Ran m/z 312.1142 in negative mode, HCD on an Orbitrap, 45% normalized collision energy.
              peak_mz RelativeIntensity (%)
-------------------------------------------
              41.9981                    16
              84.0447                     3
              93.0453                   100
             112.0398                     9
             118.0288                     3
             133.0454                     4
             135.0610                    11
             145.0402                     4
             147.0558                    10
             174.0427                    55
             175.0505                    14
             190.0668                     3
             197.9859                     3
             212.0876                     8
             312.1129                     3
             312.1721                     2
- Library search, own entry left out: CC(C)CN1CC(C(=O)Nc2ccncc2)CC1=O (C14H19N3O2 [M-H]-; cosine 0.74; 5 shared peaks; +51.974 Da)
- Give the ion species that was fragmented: [M-H]-
- Neutral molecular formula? C17H16FN3O2
- Which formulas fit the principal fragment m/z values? 175.0505 C9H7N2O2-, 174.0427 C9H6N2O2-, 135.0610 C9H8F-, 93.0453 C5H5N2-, 41.9981 CNO-
- Do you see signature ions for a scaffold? 41.9981 = cyanate
- Substructure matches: amide; lactam; benzene ring; pyridine; aryl fluoride
- Tentative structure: CN1C(=O)CC(C(=O)Nc2ccncc2)C1c1ccc(F)cc1
